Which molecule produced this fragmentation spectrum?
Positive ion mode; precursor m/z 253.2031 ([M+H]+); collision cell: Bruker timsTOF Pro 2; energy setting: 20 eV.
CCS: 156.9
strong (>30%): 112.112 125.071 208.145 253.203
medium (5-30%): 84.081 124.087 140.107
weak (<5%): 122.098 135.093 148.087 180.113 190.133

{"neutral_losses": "C2H7N (dimethylamine or ethylamine) to 208.145", "formula": "C13H24N4O", "smiles": "CN(C)CC1(NCC(O)Cn2cccn2)CCC1"}
